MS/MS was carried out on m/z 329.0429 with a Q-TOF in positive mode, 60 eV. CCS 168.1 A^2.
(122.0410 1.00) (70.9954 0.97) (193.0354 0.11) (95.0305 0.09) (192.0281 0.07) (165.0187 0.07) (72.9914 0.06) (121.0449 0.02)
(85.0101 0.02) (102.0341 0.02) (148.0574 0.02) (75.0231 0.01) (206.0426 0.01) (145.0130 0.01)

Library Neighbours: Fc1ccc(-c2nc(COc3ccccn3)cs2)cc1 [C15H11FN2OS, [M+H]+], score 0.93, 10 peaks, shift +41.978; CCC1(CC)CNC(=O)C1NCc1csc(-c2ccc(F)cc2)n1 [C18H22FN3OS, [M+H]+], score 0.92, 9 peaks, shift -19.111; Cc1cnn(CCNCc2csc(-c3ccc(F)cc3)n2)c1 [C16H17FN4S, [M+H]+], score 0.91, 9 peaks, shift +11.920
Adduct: [M+H]+
Candidate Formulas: C13H13FN2O3S2 (+1.4 ppm), C9H12F3N4O2PS (-4.4 ppm), C10H18Cl2F3O2P (-5.3 ppm), C10H17O8PS (-7.8 ppm); 112 CHNOPSFCl formulas within 10 ppm
Formula: C13H13FN2O3S2
Precursor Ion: C13H14FN2O3S2+
Smiles: CNC(=O)CS(=O)(=O)Cc1csc(-c2ccc(F)cc2)n1
